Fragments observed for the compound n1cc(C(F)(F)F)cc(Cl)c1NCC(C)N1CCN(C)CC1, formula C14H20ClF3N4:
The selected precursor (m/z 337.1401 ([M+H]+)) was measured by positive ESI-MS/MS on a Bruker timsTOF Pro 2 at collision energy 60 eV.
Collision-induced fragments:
141.026 272
177.003 145
179.983 334
196.004 262
197.009 963
209.009 999
221.010 285
237.040 540
